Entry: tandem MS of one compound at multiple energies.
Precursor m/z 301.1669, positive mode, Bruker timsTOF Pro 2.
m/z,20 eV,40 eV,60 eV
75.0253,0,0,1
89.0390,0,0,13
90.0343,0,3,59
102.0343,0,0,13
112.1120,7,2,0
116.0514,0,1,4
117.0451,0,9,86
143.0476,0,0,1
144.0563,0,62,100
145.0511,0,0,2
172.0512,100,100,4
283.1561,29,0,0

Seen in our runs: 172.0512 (C9H6N3O+) tops the low-energy scan, 144.0563 (C8H6N3+) tops the high-energy scan.
- Ion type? [M+H]+
- Formula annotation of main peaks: 283.1561 C16H19N4O+, 172.0512 C9H6N3O+, 144.0563 C8H6N3+, 89.0390 C7H5+
- Neutral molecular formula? C16H20N4O2
- Annotated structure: CC(C)(O)CN(C(=O)c1ccc(-c2ncn[nH]2)cc1)C1CC1
